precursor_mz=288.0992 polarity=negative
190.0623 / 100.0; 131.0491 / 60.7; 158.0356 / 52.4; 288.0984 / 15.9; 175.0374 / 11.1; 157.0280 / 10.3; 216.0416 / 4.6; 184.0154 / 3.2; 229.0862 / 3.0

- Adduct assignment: [M-H]-
- Exact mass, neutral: 289.1063
- Candidate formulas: C14H15N3O4 (+0.8 ppm), C11H19ClF3NO2 (+2.9 ppm), C10H22F2NO2PS (-4.2 ppm), C8H17F2N3O6 (-7.1 ppm); 31 CHNOPSFCl formulas within 10 ppm
- what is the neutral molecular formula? C14H15N3O4
- Rings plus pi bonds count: 9
- Can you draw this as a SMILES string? COC(=O)c1cnn2ccc(NC(=O)C3CCCO3)cc12
- Record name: methyl 5-[(2R)-oxolane-2-amido]pyrazolo[1,5-a]pyridine-3-carboxylate
- Instrument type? Bruker timsTOF Pro 2
- Which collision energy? 40 eV
- CCS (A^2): 169.6
